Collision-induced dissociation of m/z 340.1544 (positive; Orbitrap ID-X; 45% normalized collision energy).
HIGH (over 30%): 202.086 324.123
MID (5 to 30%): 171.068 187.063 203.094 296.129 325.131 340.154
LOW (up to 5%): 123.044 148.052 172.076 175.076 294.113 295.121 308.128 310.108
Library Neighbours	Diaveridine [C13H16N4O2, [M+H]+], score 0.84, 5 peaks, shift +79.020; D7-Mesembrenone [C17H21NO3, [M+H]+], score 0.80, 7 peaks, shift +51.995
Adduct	[M+H]+
Neutral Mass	339.1471
Formula	C20H21NO4
Name	papaverine
Smiles	COc1ccc(Cc2nccc3cc(OC)c(OC)cc23)cc1OC
Reported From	Papaver somniferum, Papaver triniifolium and 3 more
